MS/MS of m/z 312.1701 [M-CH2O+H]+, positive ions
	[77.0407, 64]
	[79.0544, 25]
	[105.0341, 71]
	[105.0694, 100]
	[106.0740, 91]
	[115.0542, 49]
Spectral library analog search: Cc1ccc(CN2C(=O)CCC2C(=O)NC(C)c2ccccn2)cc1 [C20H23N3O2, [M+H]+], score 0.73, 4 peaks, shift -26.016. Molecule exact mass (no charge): 341.1739. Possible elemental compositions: C15H27F3NO2P (+0.7 ppm), C19H23N3O3 (-1.6 ppm), C10H25FN7O3P (-1.9 ppm), C13H29Cl2N5O (-4.5 ppm), C13H29FN3O2PS (+9.3 ppm); 42 CHNOPSFCl formulas within 10 ppm. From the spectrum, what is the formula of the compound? C19H23N3O3. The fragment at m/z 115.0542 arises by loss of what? C9H15N3O2. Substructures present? secondary amine; carbamate; benzene ring. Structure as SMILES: CC(NCc1noc2c1CCCC2)c1cccc(N2CCOC2=O)c1. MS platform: Bruker timsTOF Pro 2. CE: 60 eV. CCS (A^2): 171.8.
